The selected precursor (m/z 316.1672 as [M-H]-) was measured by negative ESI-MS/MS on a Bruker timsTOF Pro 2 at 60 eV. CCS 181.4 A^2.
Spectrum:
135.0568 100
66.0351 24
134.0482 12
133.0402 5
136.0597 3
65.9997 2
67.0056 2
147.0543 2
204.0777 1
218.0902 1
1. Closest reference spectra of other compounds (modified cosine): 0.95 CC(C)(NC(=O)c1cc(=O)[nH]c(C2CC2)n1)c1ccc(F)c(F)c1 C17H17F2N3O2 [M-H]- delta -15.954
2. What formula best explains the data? C17H23N3O3
3. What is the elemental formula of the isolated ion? C17H22N3O3-
4. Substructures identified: amide; morpholine; pyrimidine
5. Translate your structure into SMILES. O=C(c1cc(=O)[nH]c(C2CC2)n1)N1CCOC2(CCCCC2)C1
6. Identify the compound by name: 2-cyclopropyl-6-{1-oxa-4-azaspiro[5.5]undecane-4-carbonyl}-3,4-dihydropyrimidin-4-one
